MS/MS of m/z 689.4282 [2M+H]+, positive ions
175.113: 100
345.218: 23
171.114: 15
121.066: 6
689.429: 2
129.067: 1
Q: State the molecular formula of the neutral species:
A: C20H28N2O3
Q: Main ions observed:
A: 345.218 C20H29N2O3+, 175.113 C12H15O+, 171.114 C8H15N2O2+, 121.066 C8H9O+
Q: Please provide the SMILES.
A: COc1ccc(C2(NC(=O)C3CC(=O)N(C(C)C)C3)CCCC2)cc1
Q: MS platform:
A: Bruker timsTOF Pro 2
Q: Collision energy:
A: stepped 20/40/60 eV
Q: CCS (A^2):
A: 257.7
